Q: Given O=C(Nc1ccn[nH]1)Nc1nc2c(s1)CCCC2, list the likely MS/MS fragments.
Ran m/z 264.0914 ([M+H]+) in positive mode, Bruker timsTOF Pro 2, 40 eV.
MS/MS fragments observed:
strong (>30%): 155.0640 [C7H11N2S+] 110.0353 [C4H4N3O+] 181.0433 [C8H9N2OS+]
medium (5-30%): 127.0329 [C5H7N2S+] 84.0561 [C3H6N3+] 79.0548 82.0406 [C3H4N3+] 113.0425 153.0119 [C6H5N2OS+]
weak (<5%): 138.9968 [C5H3N2OS+]
Ion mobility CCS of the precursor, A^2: 158.2
